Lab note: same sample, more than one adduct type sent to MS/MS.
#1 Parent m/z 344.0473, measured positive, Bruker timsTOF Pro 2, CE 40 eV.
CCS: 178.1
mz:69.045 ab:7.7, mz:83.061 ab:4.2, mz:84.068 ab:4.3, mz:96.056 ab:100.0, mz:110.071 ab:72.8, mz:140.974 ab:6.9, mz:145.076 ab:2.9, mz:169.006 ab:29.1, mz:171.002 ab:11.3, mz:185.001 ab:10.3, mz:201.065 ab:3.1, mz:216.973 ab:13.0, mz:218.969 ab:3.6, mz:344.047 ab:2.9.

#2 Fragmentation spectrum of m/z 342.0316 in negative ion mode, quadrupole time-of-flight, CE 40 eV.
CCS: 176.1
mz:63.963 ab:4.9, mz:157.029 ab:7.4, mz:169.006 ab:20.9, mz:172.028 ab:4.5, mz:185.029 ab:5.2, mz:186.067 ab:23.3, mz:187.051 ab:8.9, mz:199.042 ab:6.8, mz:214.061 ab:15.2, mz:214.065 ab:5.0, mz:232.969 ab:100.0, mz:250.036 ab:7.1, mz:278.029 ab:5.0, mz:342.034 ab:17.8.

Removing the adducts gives 343.0400 from 344.0473 as [M+H]+; 343.0389 from 342.0316 as [M-H]-.
Formula: C13H14ClN3O4S
Fragments: from the [M+H]+ precursor, 216.973 C8H6ClO3S+, 169.006 C8H6ClO2+, 110.071 C5H8N3+, 96.056 C4H6N3+, 69.045 C3H5N2+
Smiles: CCn1cc(NS(=O)(=O)c2cc3c(cc2Cl)OCCO3)cn1
